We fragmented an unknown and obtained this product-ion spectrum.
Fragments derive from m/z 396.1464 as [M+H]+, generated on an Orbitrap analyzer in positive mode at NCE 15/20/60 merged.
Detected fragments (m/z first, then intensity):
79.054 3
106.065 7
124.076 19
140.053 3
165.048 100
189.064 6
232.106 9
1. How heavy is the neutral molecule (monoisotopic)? 395.1392
2. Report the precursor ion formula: C18H21F3N5S+
3. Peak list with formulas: 232.106 C10H13F3N3+; 189.064 C8H8F3N2+; 165.048 C8H9N2S+; 106.065 C7H8N+
4. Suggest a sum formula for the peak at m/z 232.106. C10H13F3N3+
5. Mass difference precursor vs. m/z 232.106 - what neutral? C8H8N2S
6. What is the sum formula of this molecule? C18H20F3N5S
7. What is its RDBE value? 10
8. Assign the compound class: Piperazines
9. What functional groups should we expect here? pyridine, piperazine, trifluoromethyl
10. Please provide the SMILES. Cc1cc(C)nc(NC(=S)N2CCN(c3ccc(C(F)(F)F)cn3)CC2)c1
